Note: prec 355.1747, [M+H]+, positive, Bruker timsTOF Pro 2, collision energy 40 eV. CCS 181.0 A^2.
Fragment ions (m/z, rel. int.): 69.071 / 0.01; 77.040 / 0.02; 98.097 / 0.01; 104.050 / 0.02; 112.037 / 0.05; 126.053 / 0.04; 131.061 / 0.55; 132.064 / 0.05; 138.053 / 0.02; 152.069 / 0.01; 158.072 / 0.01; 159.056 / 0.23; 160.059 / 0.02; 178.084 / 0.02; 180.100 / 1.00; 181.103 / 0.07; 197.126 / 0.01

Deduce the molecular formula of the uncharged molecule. C17H21F3N4O. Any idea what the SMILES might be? O=C(Cc1n[nH]c2ccccc12)NCC1CCN(CC(F)(F)F)CC1. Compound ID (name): 2-(1H-indazol-3-yl)-N-{[1-(2,2,2-trifluoroethyl)piperidin-4-yl]methyl}acetamide.
